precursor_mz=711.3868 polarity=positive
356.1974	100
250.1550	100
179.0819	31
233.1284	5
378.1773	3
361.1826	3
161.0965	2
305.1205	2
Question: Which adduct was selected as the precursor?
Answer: [2M+H]+
Question: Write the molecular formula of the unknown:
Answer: C20H25N3O3
Question: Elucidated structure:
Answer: C1(C)(C)CN(C(=O)c2n[nH]c3c2CC(C)OC3C)Cc2ccccc2O1
Question: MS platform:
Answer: Bruker timsTOF Pro 2
Question: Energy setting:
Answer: stepped 20/40/60 eV
Question: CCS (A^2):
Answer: 266.7
